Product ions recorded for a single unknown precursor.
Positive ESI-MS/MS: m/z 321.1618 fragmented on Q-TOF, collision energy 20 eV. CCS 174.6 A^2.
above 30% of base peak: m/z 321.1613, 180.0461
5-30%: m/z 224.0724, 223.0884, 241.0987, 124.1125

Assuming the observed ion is [M+H]+, M is 321.1618 - 1.0073 = 320.1545 Da.
formula_candidates=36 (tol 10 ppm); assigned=C17H21FN2O3; error=+2.8 ppm; rdbe=8
Reading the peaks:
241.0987 C11H14FN2O3+, loss of C6H8
224.0724 C11H11FNO3+, loss of C6H11N
223.0884 C11H12FN2O2+, loss of C6H10O
180.0461 C9H7FNO2+, loss of C8H15NO
124.1125 C8H14N+, loss of C9H8FNO3
Q: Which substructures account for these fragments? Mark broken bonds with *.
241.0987 *OCCN(*)C(=O)c1cc(NC(C)=O)ccc1F
223.0884 *CCN(*)C(=O)c1cc(NC(C)=O)ccc1F
180.0461 *C(=O)c1cc(NC(C)=O)ccc1F
Identified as CC(=O)Nc1ccc(F)c(C(=O)N2CCOC3CCCCC32)c1 (molecular formula C17H21FN2O3).
